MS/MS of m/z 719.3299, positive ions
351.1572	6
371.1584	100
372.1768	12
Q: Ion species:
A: [2M+Na]+
Q: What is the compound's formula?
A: C16H21FN6O2
Q: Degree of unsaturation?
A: 9
Q: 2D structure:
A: Cc1noc(C)c1CN1CC(F)CC1CNC(=O)c1nccnc1N
Q: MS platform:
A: Bruker timsTOF Pro 2
Q: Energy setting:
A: 60 eV
Q: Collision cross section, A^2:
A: 254.0
